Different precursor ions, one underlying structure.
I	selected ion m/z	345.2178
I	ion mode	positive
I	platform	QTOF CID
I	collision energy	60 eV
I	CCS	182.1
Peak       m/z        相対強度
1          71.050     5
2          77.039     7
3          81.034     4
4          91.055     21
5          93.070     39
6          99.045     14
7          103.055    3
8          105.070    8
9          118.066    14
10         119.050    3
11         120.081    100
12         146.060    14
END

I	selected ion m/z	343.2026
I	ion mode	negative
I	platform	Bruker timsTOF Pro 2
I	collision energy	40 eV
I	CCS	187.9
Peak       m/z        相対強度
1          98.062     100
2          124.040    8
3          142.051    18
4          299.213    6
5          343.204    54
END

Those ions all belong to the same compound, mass 344.2105 from 345.2178 as [M+H]+, 344.2099 from 343.2026 as [M-H]-.
{"formula": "C20H28N2O3", "fragments": "from the [M-H]- precursor, 299.213 C19H27N2O-, 142.051 C6H8NO3-, 124.040 C6H6NO2-, 98.062 C5H8NO-", "smiles": "N1(Cc2ccccc2CNC(=O)C2CC(C(=O)O)C2)CCCCC1C", "name": "(1s,3s)-3-[({2-[(2-methylpiperidin-1-yl)methyl]phenyl}methyl)carbamoyl]cyclobutane-1-carboxylic acid"}
